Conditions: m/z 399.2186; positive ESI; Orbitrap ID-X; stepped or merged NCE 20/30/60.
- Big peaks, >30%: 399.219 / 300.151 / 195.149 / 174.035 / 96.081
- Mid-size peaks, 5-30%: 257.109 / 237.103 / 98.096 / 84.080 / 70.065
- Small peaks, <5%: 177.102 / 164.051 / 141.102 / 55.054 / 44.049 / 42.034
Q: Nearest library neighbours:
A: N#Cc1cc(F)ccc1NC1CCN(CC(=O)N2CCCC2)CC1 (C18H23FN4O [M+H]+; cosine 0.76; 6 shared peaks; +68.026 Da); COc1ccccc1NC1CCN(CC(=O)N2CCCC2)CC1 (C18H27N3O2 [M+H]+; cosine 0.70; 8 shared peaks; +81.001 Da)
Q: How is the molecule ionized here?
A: [M+H]+
Q: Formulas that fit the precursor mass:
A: C22H27FN4O2 (-1.2 ppm), C19H36F2O2S2 (-2.9 ppm), C15H32F2N6S2 (+3.8 ppm); 34 CHNOPSFCl formulas within 5 ppm
Q: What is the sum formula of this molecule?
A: C22H27FN4O2
Q: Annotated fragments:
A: 195.149 C11H19N2O+, 174.035 C10H5FNO+, 96.081 C6H10N+
Q: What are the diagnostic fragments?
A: 84.080 = tetrahydropyridinium (piperidine type), 70.065 = pyrrolinium (proline/pyrrolidine immonium)
Q: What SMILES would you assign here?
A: CN(C(=O)c1cc2cccnc2cc1F)C1CCN(CC(=O)N2CCCC2)CC1
Q: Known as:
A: 7-fluoro-N-methyl-N-{1-[2-oxo-2-(pyrrolidin-1-yl)ethyl]piperidin-4-yl}quinoline-6-carboxamide
